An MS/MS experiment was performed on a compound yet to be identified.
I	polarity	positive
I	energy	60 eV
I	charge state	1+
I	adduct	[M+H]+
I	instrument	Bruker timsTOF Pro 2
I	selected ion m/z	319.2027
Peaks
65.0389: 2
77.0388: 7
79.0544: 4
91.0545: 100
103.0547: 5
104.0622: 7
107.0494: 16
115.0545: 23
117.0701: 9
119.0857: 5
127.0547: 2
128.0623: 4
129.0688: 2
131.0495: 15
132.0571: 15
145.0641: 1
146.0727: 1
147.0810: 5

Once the [M+H]+ adduct is accounted for, M = 319.2027 - 1.0073 = 318.1954 Da.
18 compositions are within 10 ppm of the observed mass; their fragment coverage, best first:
C18H26N2O3 +3.4 ppm, 98%
C23H26O -9.2 ppm, 98%
C16H23FN6 -4.4 ppm, 76%
C12H27N6O2P +6.6 ppm, 72%
C13H24F2N6O -8.0 ppm, 72%
Spectrum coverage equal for C18H26N2O3 and C23H26O. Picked C18H26N2O3, +3.4 ppm, RDBE 7.
MS2 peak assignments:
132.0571 C9H8O+, loss of C9H19N2O2
131.0495 C9H7O+, loss of C9H20N2O2
117.0701 C9H9+, loss of C9H18N2O3
115.0545 C9H7+, loss of C9H20N2O3
107.0494 C7H7O+, loss of C11H20N2O2
104.0622 C8H8+, loss of C10H19N2O3
103.0547 C8H7+, loss of C10H20N2O3
91.0545 C7H7+, loss of C11H20N2O3
77.0388 C6H5+, loss of C12H22N2O3; phenyl
Which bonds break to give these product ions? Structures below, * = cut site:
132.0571 *Oc1ccccc1C1(*)CC1
131.0495 *Oc1ccccc1C1(*)CC1
117.0701 *c1ccccc1C1(*)CC1
115.0545 *c1ccccc1C1(*)CC1
Structure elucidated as c1ccc(C2(C(=O)N3CCN(CC(C)O)CC3)CC2)c(OC)c1; its formula is C18H26N2O3.
